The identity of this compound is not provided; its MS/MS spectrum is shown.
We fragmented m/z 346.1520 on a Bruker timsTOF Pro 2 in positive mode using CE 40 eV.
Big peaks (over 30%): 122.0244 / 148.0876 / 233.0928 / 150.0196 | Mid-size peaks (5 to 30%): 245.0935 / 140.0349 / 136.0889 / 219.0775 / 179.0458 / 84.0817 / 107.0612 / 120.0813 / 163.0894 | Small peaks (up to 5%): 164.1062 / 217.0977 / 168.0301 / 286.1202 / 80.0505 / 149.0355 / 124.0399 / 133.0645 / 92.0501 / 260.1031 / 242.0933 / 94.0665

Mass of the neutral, [M+H]+ basis: 346.1520 - 1.0073 = 345.1447 Da
10 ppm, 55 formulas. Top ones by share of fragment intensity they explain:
C16H19N5O4 +3.0 ppm, 100%
C14H21F2N5OS +3.6 ppm, 100%
C11H20ClN9O2 +5.4 ppm, 99%
Tie-break: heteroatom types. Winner C16H19N5O4 (+3.0 ppm, RDBE 10); runner-up C14H21F2N5OS needs more element kinds.
Candidate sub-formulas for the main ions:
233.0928 C12H13N2O3+, loss of C4H7N3O
219.0775 C11H11N2O3+, loss of C5H9N3O
179.0458 C8H7N2O3+, loss of C8H13N3O
150.0196 C7H4NO3+, loss of C9H16N4O
148.0876 C8H10N3+, loss of C8H10N2O4
136.0889 C7H10N3+, loss of C9H10N2O4
122.0244 C6H4NO2+, loss of C10H16N4O2
107.0612 C6H7N2+, loss of C10H13N3O4
84.0817 C5H10N+, loss of C11H10N4O4; tetrahydropyridinium (piperidine type)
Substructures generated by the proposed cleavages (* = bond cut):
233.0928 *C1CCCCN1C(=O)c1ccc(C(=O)O)cn1
219.0775 *CCCCN(*)C(=O)c1ccc(C(=O)O)cn1
179.0458 *CN(*)C(=O)c1ccc(C(=O)O)cn1
150.0196 *C(=O)c1ccc(C(=O)O)cn1
Final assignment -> 6-{2-[5-(methoxymethyl)-1H-1,2,4-triazol-3-yl]piperidine-1-carbonyl}pyridine-3-carboxylic acid, C16H19N5O4, c1(C(=O)N2CCCCC2c2n[nH]c(COC)n2)ccc(C(=O)O)cn1
